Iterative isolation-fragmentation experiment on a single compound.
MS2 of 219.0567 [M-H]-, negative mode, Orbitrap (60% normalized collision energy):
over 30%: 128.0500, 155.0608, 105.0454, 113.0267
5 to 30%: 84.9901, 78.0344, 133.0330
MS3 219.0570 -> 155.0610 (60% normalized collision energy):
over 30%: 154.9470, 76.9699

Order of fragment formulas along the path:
C11H8FN2O2- -(CHFO2)-> C10H7N2-
{"formula": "C11H9FN2O2", "smiles": "Cn1cc(-c2ccc(F)c(C(=O)O)c2)cn1", "name": "2-fluoro-5-(1-methyl-1H-pyrazol-4-yl)benzoic acid"}
